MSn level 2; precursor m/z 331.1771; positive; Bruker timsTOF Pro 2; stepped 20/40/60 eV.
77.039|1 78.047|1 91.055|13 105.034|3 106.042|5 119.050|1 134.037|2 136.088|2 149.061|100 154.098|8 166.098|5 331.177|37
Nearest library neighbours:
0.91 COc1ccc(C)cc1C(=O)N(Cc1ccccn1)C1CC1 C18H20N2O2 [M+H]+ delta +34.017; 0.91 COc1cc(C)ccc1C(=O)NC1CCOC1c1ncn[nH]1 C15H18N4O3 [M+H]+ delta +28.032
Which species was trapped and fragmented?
[M+H]+
Formula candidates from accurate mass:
C17H22N4O3 (+1.9 ppm), C13H27FO8 (+2.5 ppm), C12H23ClN8O (+4.5 ppm); 38 CHNOPSFCl formulas within 10 ppm
What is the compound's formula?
C17H22N4O3
Q: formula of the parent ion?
C17H23N4O3+
Fragment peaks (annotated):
166.098 C8H12N3O+; 154.098 C7H12N3O+; 149.061 C9H9O2+; 106.042 C5H4N3+; 91.055 C7H7+
Resolved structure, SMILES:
COc1cc(C)ccc1C(=O)NCC1CCOC1c1nnc(C)[nH]1
Compound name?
2-methoxy-4-methyl-N-{[(2S,3S)-2-(5-methyl-4H-1,2,4-triazol-3-yl)oxolan-3-yl]methyl}benzamide
